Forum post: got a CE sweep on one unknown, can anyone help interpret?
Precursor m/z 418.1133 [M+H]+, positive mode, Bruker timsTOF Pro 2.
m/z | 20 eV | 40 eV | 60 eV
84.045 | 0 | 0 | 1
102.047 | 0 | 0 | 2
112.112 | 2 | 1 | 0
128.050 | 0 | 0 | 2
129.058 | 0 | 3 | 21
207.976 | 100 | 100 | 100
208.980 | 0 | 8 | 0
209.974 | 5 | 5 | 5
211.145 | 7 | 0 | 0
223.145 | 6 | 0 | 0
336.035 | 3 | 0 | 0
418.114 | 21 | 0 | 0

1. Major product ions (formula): 207.976 C9H7BrN+, 129.058 C9H7N+
2. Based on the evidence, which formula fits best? C20H24BrN3O2
3. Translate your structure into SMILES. O=C(NCc1cc2cc(Br)ccc2[nH]1)C1CC(=O)N(C2CCCCC2)C1
